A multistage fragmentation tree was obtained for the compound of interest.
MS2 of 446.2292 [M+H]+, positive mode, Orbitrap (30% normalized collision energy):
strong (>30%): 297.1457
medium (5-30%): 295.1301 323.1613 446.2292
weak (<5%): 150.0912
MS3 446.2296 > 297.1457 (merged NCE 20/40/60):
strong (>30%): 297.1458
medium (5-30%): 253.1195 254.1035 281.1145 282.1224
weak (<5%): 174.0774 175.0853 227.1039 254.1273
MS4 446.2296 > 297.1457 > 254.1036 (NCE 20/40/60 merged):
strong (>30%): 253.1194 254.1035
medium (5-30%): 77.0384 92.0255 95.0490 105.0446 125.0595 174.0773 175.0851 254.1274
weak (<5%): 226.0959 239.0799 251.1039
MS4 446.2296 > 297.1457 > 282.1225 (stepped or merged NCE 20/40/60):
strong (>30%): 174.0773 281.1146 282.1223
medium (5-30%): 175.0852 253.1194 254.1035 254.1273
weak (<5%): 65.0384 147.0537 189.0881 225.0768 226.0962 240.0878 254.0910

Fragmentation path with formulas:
C24H28N7O2+ -(C9H11NO)-> C15H17N6O+ -(C2H5N)-> C13H12N5O+
C24H28N7O2+ -(C9H11NO)-> C15H17N6O+ -(CH3)-> C14H14N6O+
Assigned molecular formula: C24H27N7O2. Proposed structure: COc1cccc(Nc2nc(N3CCN(c4ccccc4OC)CC3)nc3c2cnn3C)c1.
